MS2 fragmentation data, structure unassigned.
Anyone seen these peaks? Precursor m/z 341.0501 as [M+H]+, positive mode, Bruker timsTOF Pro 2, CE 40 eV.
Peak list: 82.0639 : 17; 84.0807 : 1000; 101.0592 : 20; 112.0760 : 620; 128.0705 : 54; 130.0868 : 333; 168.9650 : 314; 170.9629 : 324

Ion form [M+H]+; neutral M computed as 341.0501 - 1.0073 = 340.0428.
Elemental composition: C14H17BrN2O3, +1.7 ppm, RDBE 7.
Interpretation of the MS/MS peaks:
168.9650 C7H6Br+, loss of C7H12N2O3
130.0868 C6H12NO2+, loss of C8H6BrNO
128.0705 C6H10NO2+, loss of C8H8BrNO
112.0760 C6H10NO+, loss of C8H8BrNO2
84.0807 C5H10N+, loss of C9H8BrNO3; tetrahydropyridinium (piperidine type)
Structural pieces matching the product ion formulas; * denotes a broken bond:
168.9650 *Cc1ccccc1Br
130.0868 *N1CCCC(C(=O)O)C1
128.0705 *N1CCCC(C(=O)O)C1
84.0807 *C1CCCN(*)C1
Formula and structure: C14H17BrN2O3; c1cccc(CNC(=O)N2CCCC(C(=O)O)C2)c1Br
